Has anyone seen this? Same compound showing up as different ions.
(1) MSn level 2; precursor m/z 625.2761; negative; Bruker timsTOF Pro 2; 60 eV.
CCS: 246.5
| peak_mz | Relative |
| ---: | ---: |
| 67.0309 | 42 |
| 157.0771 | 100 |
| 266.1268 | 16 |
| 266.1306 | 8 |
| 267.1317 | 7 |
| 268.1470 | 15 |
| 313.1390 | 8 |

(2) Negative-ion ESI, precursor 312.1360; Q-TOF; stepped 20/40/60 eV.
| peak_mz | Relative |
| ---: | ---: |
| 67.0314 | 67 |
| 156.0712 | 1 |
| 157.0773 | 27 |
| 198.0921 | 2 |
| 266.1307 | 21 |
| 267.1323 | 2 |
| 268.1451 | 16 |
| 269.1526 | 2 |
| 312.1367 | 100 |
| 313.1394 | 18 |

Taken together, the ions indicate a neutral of 313.1417 from 625.2761 as [2M-H]-; 313.1433 from 312.1360 as [M-H]-.
Best-fit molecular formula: C17H19N3O3
Fragment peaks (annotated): from the [2M-H]- precursor, 268.1470 C16H18N3O-, 266.1306 C16H16N3O-, 157.0771 C10H9N2-, 67.0309 C3H3N2-
Molecular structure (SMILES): O=C(O)C1CCCCN1C(=O)c1ccc(Cn2ccnc2)cc1
Name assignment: 1-{4-[(1H-imidazol-1-yl)methyl]benzoyl}piperidine-2-carboxylic acid
